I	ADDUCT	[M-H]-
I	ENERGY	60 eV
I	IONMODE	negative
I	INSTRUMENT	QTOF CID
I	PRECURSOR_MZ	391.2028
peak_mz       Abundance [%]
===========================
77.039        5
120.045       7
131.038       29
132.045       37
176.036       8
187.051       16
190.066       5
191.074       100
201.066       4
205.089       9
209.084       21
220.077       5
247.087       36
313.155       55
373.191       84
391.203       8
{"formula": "C24H28N2O3", "smiles": "Cc1ccc(C(=O)N2CCOC3(CCCCC3)C2)cc1NC(=O)c1ccccc1"}
